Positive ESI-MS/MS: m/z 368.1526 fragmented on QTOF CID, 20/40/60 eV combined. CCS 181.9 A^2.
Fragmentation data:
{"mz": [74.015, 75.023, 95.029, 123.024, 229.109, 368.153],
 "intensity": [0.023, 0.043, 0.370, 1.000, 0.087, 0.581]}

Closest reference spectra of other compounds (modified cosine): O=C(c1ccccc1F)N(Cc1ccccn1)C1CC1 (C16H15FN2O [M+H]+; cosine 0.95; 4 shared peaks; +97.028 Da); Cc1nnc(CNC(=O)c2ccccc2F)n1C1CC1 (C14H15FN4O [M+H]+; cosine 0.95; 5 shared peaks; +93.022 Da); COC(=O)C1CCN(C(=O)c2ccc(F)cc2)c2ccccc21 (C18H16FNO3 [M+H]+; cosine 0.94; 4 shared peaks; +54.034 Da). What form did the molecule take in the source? [M+H]+. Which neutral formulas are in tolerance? C19H18FN5O2 (+2.4 ppm), C11H19F6N5O2 (+2.8 ppm), C9H24F3N7OS2 (+4.7 ppm), C8H24ClF2N9OS (-7.6 ppm); 77 CHNOPSFCl formulas within 10 ppm. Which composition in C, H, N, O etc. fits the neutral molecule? C19H18FN5O2. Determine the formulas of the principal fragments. 229.109 C12H13N4O+, 123.024 C7H4FO+, 95.029 C6H4F+. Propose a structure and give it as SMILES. Cc1ccnc(-c2noc(C3CCCN(C(=O)c4ccc(F)cc4)C3)n2)n1. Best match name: 2-{5-[1-(4-fluorobenzoyl)piperidin-3-yl]-1,2,4-oxadiazol-3-yl}-4-methylpyrimidine.
